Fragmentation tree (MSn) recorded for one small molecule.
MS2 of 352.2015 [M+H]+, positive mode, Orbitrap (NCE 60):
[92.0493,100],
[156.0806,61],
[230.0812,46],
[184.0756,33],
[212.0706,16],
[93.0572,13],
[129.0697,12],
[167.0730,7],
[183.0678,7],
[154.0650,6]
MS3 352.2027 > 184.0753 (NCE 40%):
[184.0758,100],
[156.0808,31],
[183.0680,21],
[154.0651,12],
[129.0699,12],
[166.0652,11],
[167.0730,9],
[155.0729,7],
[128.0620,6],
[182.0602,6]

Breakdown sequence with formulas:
C21H26N3O2+ -(C9H16N2O)-> C12H10NO+
Question: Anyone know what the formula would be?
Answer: C21H25N3O2
Question: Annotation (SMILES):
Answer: O=C(c1cccc(OCc2cccnc2)c1)N1CCC2CNCC2CC1
